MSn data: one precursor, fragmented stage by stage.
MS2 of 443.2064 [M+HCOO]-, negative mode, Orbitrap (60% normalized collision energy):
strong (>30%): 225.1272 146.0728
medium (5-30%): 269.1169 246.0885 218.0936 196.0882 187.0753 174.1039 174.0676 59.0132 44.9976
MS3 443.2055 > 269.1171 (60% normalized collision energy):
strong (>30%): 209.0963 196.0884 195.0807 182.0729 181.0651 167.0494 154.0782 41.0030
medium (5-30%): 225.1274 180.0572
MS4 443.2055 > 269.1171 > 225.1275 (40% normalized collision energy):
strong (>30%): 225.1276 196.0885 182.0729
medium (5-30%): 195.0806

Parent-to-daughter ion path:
C25H31O7- -(C8H14O4)-> C17H17O3- -(CO2)-> C16H17O-
FORMULA: C24H30O5
SMILES: CC#CCC(C)C(O)C=CC1C(O)CC2Oc3c(CCCC(=O)O)cccc3C21
NAME: beraprost
